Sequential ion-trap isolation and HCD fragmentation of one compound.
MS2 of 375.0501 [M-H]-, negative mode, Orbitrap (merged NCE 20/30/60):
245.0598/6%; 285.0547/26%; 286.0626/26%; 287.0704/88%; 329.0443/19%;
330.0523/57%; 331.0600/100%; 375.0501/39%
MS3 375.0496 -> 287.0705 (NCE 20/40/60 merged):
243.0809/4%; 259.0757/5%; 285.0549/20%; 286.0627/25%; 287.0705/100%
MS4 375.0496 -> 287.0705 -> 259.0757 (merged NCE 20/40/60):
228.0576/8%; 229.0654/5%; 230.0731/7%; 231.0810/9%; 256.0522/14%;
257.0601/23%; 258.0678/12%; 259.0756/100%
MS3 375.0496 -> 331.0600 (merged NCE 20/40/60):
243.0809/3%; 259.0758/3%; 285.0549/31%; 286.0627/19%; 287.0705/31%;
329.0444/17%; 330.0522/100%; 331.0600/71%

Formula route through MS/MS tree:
C21H11O7- -(C2O4)-> C19H11O3- -(CO)-> C18H11O2-
C21H11O7- -(CO2)-> C20H11O5-
FORMULA: C21H12O7
SMILES: c1cc(O)cc2c1C1(OC(=O)c3ccc(C(=O)O)cc31)c1ccc(O)cc1O2
NAME: 6-Carboxyfluorescein
